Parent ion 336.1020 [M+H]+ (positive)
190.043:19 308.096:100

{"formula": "C16H13N7S", "fragments": "190.043 C9H8N3S+", "smiles": "Cc1cccnc1Nc1nc(-c2cccc(-n3cnnn3)c2)cs1", "instrument": "Orbitrap ID-X", "collision_energy": "NCE 20"}
